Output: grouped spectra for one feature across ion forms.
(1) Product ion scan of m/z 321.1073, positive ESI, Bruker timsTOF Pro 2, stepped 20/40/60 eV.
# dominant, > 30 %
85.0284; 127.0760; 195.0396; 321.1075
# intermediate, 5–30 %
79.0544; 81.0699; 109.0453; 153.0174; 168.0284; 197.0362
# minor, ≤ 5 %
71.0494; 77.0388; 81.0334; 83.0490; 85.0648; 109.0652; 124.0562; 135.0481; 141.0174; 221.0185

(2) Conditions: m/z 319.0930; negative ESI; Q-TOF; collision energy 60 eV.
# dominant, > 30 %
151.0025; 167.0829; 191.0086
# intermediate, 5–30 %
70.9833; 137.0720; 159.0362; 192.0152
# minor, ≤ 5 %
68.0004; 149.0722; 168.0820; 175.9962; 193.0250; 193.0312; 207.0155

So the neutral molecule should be 320.1000 from 321.1073 as [M+H]+, 320.1003 from 319.0930 as [M-H]-.
From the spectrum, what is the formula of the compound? C16H17FN2O2S. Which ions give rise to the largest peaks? from the [M+H]+ precursor, 195.0396 C9H8FN2S+; 127.0760 C7H11O2+; 109.0453 C7H6F+; 85.0284 C4H5O2+; 81.0699 C6H9+. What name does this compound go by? N-[4-(3-fluorophenyl)-1,3-thiazol-2-yl]-3-(oxolan-2-yl)propanamide. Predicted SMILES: C1CCOC1CCC(=O)Nc1nc(-c2cccc(F)c2)cs1.
